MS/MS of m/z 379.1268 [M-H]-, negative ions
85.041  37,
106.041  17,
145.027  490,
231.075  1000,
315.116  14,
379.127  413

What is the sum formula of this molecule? C19H19F3N2O3. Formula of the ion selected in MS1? C19H18F3N2O3-. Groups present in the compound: amide; methoxy; benzene ring; trifluoromethyl. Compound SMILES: COc1ccc(CC(=O)NCCNC(=O)c2ccc(C(F)(F)F)cc2)cc1. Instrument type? Bruker timsTOF Pro 2. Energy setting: 20/40/60 eV combined. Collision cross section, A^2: 185.8.
